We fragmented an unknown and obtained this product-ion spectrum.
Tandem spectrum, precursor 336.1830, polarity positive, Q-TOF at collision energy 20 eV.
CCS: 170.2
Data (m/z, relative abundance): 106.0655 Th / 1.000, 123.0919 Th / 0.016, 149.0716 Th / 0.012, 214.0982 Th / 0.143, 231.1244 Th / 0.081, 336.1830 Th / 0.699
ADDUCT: [M+H]+
NEUTRAL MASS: 335.1746
PRECURSOR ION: C19H22N5O+
FORMULA: C19H21N5O
GROUPS: urea; benzene ring; pyridine; pyrazole
SMILES: O=C(NCCc1ccncc1)NCCc1ccc(-n2cccn2)cc1
